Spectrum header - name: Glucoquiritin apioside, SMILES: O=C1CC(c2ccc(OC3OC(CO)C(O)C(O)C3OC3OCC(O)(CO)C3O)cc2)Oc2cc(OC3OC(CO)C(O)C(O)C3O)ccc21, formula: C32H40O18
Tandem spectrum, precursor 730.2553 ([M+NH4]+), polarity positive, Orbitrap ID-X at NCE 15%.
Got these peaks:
M/Z Int.
257.081 100
419.134 59
